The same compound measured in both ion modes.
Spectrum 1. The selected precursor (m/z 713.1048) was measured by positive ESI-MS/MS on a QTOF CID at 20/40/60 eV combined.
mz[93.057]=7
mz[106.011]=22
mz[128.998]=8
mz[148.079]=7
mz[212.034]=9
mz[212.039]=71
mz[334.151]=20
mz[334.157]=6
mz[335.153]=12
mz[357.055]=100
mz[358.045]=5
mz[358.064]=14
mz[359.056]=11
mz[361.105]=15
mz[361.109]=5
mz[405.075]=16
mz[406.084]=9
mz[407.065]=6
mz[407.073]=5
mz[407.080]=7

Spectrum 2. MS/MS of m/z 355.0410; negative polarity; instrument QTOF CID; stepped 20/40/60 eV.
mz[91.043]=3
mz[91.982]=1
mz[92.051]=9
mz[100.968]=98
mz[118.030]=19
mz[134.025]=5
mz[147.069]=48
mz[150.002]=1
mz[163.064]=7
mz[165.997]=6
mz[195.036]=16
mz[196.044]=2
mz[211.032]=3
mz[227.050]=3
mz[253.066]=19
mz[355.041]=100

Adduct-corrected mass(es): 356.0488 from 713.1048 as [2M+H]+, 356.0483 from 355.0410 as [M-H]-.
1. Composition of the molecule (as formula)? C12H15F3N2O3S2
2. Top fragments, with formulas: from the [M-H]- precursor, 253.066 C11H13N2O3S-, 147.069 C9H9NO-, 118.030 C7H4NO-, 100.968 CF3S-, 92.051 C6H6N-
3. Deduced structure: C(CNS(=O)(=O)c1ccc(NC(=O)CC)cc1)SC(F)(F)F
4. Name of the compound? N-[4-({2-[(trifluoromethyl)sulfanyl]ethyl}sulfamoyl)phenyl]propanamide
